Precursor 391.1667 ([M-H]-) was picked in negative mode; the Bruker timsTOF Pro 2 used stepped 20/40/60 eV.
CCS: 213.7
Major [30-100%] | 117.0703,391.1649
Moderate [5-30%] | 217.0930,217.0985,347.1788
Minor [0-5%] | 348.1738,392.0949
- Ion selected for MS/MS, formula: C23H23N2O4-
- What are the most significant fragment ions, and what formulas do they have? 347.1788 C22H23N2O2-, 217.0985 C12H13N2O2-, 117.0703 C9H9-
- Propose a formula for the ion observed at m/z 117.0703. C9H9-
- Formula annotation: C23H24N2O4
- Write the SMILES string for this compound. CCC(=O)N1CCc2cc(C(=O)N3CC(C(=O)O)C(c4ccccc4)C3)ccc21
